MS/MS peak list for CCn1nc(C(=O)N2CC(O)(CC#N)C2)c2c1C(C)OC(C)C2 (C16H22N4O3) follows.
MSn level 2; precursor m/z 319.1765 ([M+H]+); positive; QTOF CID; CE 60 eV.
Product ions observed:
207.1138 39
163.0871 469
135.0558 999
80.0497 64
77.0391 86
67.0180 31
